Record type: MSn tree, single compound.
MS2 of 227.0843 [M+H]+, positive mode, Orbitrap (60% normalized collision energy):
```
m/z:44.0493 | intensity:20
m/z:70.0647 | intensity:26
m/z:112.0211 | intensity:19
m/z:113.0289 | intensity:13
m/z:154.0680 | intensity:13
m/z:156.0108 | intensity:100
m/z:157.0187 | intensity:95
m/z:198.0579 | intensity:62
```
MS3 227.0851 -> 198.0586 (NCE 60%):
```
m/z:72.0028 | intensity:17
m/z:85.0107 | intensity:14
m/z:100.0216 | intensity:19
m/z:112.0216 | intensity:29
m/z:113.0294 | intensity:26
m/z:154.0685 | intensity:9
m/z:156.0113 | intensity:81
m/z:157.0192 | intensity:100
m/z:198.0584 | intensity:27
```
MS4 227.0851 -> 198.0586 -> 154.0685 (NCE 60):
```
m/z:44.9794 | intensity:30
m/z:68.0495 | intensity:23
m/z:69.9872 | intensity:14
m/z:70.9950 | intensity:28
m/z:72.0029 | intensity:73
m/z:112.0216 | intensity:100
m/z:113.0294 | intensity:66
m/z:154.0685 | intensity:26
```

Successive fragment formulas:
C10H15N2O2S+ -(CH3N)-> C9H12NO2S+ -(CO2)-> C8H12NS+
formula: C10H14N2O2S
smiles: Cc1nc(C2CCCNC2)sc1C(=O)O
